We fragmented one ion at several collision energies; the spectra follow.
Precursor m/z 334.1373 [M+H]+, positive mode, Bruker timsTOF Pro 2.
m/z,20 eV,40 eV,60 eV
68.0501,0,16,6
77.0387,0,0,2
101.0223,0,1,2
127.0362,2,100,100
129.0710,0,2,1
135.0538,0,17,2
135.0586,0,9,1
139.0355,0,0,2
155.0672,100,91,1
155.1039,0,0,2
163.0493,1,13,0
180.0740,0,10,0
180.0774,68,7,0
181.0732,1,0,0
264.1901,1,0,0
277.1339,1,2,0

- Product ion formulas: 180.0774 C8H10N3O2+, 163.0493 C8H7N2O2+, 155.0672 C9H9F2+, 135.0538 C7H7N2O+, 68.0501 C4H6N+
- MolecularFormula: C17H17F2N3O2
- 2D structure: CC(C)(NC(=O)c1cc(=O)[nH]c(C2CC2)n1)c1ccc(F)c(F)c1
